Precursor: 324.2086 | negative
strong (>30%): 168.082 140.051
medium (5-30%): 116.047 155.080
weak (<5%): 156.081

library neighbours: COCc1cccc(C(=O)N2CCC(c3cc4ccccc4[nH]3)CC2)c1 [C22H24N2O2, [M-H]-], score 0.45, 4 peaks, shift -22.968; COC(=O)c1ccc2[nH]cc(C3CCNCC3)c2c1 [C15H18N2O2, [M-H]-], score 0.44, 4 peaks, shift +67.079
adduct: [M-H]-
formula: C20H27N3O
smiles: CC(C)CNC(=O)C(C)N1CC=C(c2c[nH]c3ccccc23)CC1
instrument: Bruker timsTOF Pro 2
collision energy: 60 eV
ccs: 190.0
